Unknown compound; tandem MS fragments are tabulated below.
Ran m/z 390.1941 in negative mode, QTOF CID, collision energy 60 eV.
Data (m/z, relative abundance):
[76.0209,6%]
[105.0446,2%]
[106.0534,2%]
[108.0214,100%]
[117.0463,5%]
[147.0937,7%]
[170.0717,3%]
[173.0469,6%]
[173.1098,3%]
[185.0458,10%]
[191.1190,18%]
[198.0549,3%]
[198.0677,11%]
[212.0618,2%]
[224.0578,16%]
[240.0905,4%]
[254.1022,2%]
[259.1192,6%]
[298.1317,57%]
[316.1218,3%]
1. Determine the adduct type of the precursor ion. [M-H]-
2. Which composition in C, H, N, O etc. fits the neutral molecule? C22H25N5O2
3. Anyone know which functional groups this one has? amide, aniline nitrogen, benzene ring, pyridine, morpholine, pyrazole
4. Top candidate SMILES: CC1CN(c2ccc(C(=O)Nc3ccnn3Cc3ccccc3)cn2)CC(C)O1
